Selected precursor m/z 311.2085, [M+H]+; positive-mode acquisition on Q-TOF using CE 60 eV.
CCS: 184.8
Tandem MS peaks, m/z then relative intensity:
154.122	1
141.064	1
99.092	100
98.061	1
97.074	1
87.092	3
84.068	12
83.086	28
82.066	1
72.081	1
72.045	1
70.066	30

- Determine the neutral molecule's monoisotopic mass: 310.2005
- Ion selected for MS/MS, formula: C15H27N4O3+
- Determine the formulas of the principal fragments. 99.092 C5H11N2+, 83.086 C6H11+, 70.066 C4H8N+
- What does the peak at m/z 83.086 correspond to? C6H11+
- Anyone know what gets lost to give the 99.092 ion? C10H16N2O3
- Empirical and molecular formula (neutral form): C15H26N4O3
- Calculate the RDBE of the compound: 5
- Substructure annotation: amide; tertiary amine; urea; piperazine
- Resolved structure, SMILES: NC(=O)NC(=O)CCN1CCN(C(=O)CC2CCCC2)CC1
